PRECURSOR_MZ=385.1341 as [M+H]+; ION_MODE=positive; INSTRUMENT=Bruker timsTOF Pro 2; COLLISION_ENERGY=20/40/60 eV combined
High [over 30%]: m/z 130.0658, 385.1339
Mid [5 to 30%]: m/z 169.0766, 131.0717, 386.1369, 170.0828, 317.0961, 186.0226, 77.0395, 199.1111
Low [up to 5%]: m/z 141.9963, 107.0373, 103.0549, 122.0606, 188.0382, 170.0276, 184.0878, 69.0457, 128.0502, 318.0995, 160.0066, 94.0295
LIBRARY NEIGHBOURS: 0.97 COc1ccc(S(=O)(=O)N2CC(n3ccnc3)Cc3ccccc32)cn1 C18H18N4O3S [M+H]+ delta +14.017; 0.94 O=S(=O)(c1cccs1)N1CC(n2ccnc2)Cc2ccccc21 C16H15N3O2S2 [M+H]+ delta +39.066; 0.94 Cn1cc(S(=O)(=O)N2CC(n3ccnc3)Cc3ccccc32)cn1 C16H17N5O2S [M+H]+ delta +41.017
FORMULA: C19H20N4O3S
SMILES: CCOc1ccc(S(=O)(=O)N2CC(n3ccnc3)Cc3ccccc32)cn1
